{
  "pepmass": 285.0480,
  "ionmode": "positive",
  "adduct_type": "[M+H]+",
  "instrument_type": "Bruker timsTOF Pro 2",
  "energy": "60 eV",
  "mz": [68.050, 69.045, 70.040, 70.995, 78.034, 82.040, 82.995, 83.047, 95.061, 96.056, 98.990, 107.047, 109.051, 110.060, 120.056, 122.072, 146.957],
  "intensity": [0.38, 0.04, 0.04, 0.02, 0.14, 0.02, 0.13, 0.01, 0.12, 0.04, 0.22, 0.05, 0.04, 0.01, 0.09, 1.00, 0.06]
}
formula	C10H12N4O2S2
groups	sulfonamide; thiophene
smiles	O=S(=O)(NC1CCCn2ncnc21)c1cccs1
